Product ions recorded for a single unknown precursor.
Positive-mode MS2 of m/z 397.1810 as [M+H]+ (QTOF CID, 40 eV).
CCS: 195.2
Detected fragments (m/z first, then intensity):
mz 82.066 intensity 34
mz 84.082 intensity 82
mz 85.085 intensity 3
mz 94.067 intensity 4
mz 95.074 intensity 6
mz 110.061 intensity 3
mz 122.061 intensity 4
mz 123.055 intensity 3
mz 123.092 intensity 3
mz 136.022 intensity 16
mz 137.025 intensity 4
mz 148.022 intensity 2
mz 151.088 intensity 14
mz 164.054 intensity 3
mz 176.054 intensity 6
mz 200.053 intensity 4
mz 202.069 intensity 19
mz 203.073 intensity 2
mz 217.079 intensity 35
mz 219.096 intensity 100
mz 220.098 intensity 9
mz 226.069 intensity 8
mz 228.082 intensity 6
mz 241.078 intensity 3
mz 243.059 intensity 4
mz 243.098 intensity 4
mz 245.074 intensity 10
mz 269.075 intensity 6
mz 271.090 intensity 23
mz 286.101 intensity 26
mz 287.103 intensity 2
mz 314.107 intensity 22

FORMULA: C20H24N6OS
SMILES: C1(c2nc3ccccc3s2)CCN(C(=O)c2cn(C3CCNCC3)nn2)CC1
